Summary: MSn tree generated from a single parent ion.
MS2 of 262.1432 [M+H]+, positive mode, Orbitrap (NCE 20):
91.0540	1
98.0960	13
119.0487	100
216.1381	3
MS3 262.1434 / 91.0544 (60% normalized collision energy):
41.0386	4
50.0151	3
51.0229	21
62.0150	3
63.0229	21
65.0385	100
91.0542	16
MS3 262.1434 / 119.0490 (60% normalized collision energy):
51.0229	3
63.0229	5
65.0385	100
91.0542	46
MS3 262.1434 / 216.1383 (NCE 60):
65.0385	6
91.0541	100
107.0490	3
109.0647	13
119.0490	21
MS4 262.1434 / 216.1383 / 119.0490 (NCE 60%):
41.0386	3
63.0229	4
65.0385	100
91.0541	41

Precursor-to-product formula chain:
C15H20NO3+, minus C8H13NO3 gives C7H7+
C15H20NO3+, minus C7H13NO2 gives C8H7O+
C15H20NO3+, minus CH2O2 gives C14H18NO+, minus C6H11N gives C8H7O+
Formula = C15H19NO3
Name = 1-(2-methylbenzamido)cyclohexane-1-carboxylic acid
Smiles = N(C(=O)c1ccccc1C)C1(C(=O)O)CCCCC1
